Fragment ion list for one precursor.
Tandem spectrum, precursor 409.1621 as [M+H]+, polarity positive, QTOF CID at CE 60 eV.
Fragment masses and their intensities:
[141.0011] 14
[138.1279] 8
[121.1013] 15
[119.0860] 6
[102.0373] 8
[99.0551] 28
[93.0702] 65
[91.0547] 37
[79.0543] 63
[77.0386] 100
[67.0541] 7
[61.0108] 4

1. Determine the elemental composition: C20H28N2O3S2
2. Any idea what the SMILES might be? O=S(=O)(NC(CCSC)C(=O)NCC1CC2CC1C1CC21)c1ccccc1
